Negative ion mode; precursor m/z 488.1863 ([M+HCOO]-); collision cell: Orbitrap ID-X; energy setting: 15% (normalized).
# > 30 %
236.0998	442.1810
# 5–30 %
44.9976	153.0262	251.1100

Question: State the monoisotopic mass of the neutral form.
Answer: 443.1881
Question: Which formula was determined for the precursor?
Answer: C22H24F2N7O4-
Question: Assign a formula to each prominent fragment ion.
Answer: 442.1810 C21H22F2N7O2-
Question: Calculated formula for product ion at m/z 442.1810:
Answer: C21H22F2N7O2-
Question: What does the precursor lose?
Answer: CH2O2 (formic acid from the adduct) to 442.1810
Question: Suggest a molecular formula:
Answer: C21H23F2N7O2
Question: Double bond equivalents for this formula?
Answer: 13
Question: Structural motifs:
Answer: tertiary amine; urea; benzene ring; piperazine; aryl fluoride
Question: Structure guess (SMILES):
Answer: CCOc1ccccc1NC(=O)N1CCN(Cc2nnnn2-c2ccc(F)c(F)c2)CC1
